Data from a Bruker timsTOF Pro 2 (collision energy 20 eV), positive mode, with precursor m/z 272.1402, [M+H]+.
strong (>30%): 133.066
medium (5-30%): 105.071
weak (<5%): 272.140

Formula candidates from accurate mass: C10H20F3N3S (-0.3 ppm), C15H17N3O2 (+3.1 ppm), C14H22ClNO2 (-3.6 ppm), C7H22ClN7S (-6.2 ppm); 18 CHNOPSFCl formulas within 10 ppm
Which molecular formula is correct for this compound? C15H17N3O2
Sum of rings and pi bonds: 9
Proposed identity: 2,6-dimethyl-N-[(4-methyl-6-oxo-1,6-dihydropyrimidin-2-yl)methyl]benzamide
Inferred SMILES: Cc1cc(=O)[nH]c(CNC(=O)c2c(C)cccc2C)n1
